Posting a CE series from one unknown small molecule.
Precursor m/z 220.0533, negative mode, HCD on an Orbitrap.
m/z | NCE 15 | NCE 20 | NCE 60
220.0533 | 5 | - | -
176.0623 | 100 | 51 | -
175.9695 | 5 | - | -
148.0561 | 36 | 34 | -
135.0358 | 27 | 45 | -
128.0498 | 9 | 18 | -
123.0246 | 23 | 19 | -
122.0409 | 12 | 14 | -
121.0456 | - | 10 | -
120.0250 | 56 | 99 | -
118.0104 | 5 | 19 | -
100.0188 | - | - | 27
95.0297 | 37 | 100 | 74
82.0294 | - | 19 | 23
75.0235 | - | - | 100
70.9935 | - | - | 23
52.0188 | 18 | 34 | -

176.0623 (C9H7FN3-) is most intense at low collision energy but is overtaken by 75.0235 (C6H3-) at high collision energy.
- So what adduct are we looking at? [M-H]-
- Determine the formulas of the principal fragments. 176.0623 C9H7FN3-; 95.0297 C6H4F-; 75.0235 C6H3-
- Elemental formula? C10H8FN3O2
- Structure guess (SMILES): O=C(O)c1cn(Cc2cccc(F)c2)nn1
